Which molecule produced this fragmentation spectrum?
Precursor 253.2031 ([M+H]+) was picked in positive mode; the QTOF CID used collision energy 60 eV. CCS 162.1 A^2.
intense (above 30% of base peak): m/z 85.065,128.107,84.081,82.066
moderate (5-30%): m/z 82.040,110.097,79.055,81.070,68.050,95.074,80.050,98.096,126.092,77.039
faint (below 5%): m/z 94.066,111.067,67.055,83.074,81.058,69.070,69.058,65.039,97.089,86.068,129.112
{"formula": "C13H24N4O", "groups": "alcohol, tertiary amine, pyrrolidine", "smiles": "CC(O)C1CCN(Cc2ncnn2C(C)(C)C)C1"}
